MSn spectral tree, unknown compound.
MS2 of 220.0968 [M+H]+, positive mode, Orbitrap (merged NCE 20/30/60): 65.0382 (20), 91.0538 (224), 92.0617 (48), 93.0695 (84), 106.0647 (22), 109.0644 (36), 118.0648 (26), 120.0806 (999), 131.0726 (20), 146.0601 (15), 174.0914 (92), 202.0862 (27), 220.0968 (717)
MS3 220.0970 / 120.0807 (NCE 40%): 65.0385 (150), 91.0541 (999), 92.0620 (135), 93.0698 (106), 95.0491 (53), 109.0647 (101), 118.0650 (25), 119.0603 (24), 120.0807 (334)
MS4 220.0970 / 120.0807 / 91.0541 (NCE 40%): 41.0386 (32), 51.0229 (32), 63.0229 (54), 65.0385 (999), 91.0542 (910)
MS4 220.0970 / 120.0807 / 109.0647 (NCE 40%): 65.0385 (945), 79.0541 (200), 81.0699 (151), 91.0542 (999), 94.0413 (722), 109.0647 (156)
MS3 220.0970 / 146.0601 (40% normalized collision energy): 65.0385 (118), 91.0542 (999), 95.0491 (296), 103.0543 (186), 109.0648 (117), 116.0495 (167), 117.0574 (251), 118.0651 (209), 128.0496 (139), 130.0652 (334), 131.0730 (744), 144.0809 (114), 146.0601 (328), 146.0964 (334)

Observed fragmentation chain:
C12H14NO3+, minus C4H4O3 gives C8H10N+, minus CH3N gives C7H7+
C12H14NO3+, minus C3H6O2 gives C9H8NO+
1. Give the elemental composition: C12H13NO3
2. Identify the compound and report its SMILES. Cc1cccc(N2CC(C(=O)O)CC2=O)c1
